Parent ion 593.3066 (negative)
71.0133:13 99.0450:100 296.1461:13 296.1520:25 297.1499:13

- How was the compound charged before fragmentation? [2M-H]-
- Identify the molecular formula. C15H23NO5
- Which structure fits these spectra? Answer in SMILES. O=C(OC1CCC1)N1CCCC(O)(C2(C(=O)O)CCC2)C1
- Instrument: Bruker timsTOF Pro 2
- Energy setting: 60 eV
- Collision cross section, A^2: 238.8
